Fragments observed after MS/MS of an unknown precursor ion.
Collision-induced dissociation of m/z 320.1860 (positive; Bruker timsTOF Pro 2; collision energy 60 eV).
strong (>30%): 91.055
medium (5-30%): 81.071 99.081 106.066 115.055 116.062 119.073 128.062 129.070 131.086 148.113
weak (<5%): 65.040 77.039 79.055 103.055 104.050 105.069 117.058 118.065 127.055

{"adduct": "[M+H]+", "formula": "C18H25NO4", "smiles": "CCC(CNC(=O)C1OC(C)CC1C)(C(=O)O)c1ccccc1"}
